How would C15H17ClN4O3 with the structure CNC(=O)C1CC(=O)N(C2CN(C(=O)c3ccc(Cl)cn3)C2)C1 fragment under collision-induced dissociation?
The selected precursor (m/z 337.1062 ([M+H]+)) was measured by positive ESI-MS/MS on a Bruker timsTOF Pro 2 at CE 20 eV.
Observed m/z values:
- Tall [30-100%]: 181.098 [C9H13N2O2+]; 195.033 [C9H8ClN2O+]; 337.107 [C15H18ClN4O3+]
- Medium [5-30%]: 126.055 [C6H8NO2+]; 139.990 [C6H3ClNO+]; 155.082 [C7H11N2O2+]; 169.017 [C7H6ClN2O+]; 169.098 [C8H13N2O2+]
